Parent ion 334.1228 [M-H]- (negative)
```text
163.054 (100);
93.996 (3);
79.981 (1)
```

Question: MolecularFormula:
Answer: C16H21N3O3S
Question: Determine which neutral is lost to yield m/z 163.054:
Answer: C11H9NO
Question: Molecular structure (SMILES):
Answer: c1ccc2c(c1)C1C(C2)C1NC(=O)N1CCCC1CS(N)(=O)=O
Question: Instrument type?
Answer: Orbitrap ID-X
Question: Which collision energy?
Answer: NCE 20
